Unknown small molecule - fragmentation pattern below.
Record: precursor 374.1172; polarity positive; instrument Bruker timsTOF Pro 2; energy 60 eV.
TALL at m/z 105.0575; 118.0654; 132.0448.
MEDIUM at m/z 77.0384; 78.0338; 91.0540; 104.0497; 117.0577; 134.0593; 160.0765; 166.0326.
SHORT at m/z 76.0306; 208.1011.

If [M+H]+ is correct, the neutral compound is 374.1172 - 1.0073 = 373.1099 Da.
Taking C18H19N3O4S from the 111 candidates at 10 ppm (+0.8 ppm error, RDBE 11).
Going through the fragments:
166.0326 C8H8NOS+, loss of C10H12N2O3
160.0765 C10H10NO+, loss of C8H10N2O3S
132.0448 C8H6NO+, loss of C10H14N2O3S
118.0654 C8H8N+, loss of C10H12N2O4S
117.0577 C8H7N+, loss of C10H13N2O4S
105.0575 C7H7N+, loss of C11H13N2O4S
104.0497 C7H6N+, loss of C11H14N2O4S
Fragmentation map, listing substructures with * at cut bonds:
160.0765 *c1ccc2c(c1)N(C(C)=O)CC2
132.0448 *C(=O)c1ccc(N(*)C)cc1
118.0654 *c1ccc2c(c1)N(*)CC2
117.0577 *c1ccc2c(c1)N(*)CC2
Our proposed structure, CC(=O)N1CCc2ccc(S(=O)(=O)N(C)c3ccc(C(N)=O)cc3)cc21, matches the formula C18H19N3O4S.
